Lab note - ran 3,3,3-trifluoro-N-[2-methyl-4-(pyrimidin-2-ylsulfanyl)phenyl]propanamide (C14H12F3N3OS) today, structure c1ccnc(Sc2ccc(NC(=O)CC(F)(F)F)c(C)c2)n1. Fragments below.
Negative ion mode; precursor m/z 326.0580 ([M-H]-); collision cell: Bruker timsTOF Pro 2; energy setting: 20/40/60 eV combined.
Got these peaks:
- productMz: 108.9908; relInt: 3; ion: C3F3O-
- productMz: 135.0151; relInt: 2; ion: C7H5NS-
- productMz: 136.0224; relInt: 6; ion: C7H6NS-
- productMz: 162.0019; relInt: 4; ion: C8H4NOS-
- productMz: 163.0099; relInt: 48
- productMz: 164.0177; relInt: 90; ion: C8H6NOS-
- productMz: 209.0599; relInt: 7
- productMz: 210.0674; relInt: 24
- productMz: 214.0445; relInt: 8; ion: C11H8N3S-
- productMz: 216.0601; relInt: 2; ion: C11H10N3S-
- productMz: 242.0397; relInt: 100; ion: C12H8N3OS-
- productMz: 266.0402; relInt: 3; ion: C14H8N3OS-
- productMz: 306.0532; relInt: 11; ion: C14H10F2N3OS-
- productMz: 326.0586; relInt: 94; ion: C14H11F3N3OS-
Collision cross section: 175.0
